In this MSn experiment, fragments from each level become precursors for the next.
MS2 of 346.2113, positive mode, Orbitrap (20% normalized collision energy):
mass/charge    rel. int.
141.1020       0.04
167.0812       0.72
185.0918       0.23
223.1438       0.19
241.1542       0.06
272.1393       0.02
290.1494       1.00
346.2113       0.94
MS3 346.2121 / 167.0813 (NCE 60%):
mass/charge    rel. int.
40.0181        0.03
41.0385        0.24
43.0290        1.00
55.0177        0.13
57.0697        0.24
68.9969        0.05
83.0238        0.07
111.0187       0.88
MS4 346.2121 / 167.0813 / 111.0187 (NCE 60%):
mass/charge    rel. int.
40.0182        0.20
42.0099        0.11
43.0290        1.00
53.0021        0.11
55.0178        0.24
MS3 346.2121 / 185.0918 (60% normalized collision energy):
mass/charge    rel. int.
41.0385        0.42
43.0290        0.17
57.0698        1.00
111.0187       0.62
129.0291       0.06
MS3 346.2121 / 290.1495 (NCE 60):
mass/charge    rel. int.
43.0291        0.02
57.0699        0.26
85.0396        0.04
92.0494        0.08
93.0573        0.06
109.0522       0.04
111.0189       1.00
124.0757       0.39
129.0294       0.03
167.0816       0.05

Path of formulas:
C19H28N3O3+, minus C11H17NO gives C8H11N2O2+, minus C4H8 gives C4H3N2O2+
C19H28N3O3+, minus C4H8 gives C15H20N3O3+
Adduct: [M+H]+
Formula: C19H27N3O3
Smiles: COc1cccc(NC(=O)c2cn(CC(C)C)nc2OCC(C)C)c1
